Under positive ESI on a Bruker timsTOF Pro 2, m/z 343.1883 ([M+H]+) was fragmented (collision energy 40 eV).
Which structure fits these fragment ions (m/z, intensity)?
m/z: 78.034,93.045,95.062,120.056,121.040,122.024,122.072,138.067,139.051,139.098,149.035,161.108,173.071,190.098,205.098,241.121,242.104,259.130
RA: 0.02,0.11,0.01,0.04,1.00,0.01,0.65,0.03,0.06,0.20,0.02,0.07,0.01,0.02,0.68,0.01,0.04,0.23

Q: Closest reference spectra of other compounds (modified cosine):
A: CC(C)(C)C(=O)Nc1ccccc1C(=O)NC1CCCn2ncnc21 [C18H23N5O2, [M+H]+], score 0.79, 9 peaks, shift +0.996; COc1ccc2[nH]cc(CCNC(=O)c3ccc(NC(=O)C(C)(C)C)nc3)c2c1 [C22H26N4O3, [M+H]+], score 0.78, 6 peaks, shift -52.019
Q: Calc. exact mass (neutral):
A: 342.1804
Q: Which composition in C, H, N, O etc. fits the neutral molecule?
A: C17H22N6O2
Q: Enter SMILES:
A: CC(C)(C)C(=O)Nc1ccncc1C(=O)NC1CCCn2ncnc21
Q: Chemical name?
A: 4-(2,2-dimethylpropanamido)-N-{5H,6H,7H,8H-[1,2,4]triazolo[1,5-a]pyridin-8-yl}pyridine-3-carboxamide
